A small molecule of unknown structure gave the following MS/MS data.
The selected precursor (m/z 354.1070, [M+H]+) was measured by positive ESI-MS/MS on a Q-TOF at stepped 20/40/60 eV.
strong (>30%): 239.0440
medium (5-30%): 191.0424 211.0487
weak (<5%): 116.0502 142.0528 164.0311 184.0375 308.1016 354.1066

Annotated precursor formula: C16H15F3N3O3+
Note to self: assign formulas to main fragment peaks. 239.0440 C13H7N2O3+, 211.0487 C10H6F3N2+, 142.0528 C9H6N2+
What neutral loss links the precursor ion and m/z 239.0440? C3H8F3N
Suggest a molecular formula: C16H14F3N3O3
What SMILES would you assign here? O=C(O)C1CCCN1C(=O)c1ccc(-n2ccc(C(F)(F)F)n2)cc1
